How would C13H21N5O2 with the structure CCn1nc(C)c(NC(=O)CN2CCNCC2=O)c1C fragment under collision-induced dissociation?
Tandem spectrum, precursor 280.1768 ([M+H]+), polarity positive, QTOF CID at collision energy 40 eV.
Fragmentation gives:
Product m/z    Abund          Annotation
--------------------------------------------
178.086        23
166.099        4              C8H12N3O+
158.118        5
152.119        6              C8H14N3+
149.059        7
148.076        5
140.119        8              C7H14N3+
140.107        12
138.067        2              C6H8N3O+
123.092        4              C7H11N2+
123.044        9
121.065        6
113.071        7              C5H9N2O+
112.076        12
95.085         2
94.066         2              C6H8N+
86.060         3              C4H8NO+
85.077         100            C4H9N2+
79.055         7
72.045         6              C3H6NO+
